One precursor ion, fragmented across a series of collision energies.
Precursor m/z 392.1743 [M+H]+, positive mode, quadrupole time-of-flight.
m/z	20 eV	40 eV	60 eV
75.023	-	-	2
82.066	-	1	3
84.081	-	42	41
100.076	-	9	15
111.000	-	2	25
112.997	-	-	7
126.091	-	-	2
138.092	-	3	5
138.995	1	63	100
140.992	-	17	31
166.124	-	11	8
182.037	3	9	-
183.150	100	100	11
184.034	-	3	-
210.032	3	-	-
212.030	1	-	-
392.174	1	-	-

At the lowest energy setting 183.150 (C10H19N2O+) is the base peak; at the highest, 138.995 (C7H4ClO+) is.
Product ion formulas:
183.150 C10H19N2O+; 166.124 C10H16NO+; 138.995 C7H4ClO+; 111.000 C6H4Cl+; 100.076 C5H10NO+; 84.081 C5H10N+
What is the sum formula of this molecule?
C20H26ClN3O3
Can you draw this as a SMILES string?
CC(NC(=O)c1ccc(Cl)cc1)C(=O)N1CCC(N2CCCCC2=O)CC1
What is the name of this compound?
4-chloro-N-(1-oxo-1-{2-oxo-[1,4'-bipiperidin]-1'-yl}propan-2-yl)benzamide
